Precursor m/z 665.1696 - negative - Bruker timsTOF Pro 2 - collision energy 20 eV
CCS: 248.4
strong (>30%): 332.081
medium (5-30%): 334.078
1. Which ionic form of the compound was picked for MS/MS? [2M-H]-
2. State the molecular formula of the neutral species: C16H16ClN3O3
3. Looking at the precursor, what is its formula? C32H31Cl2N6O6-
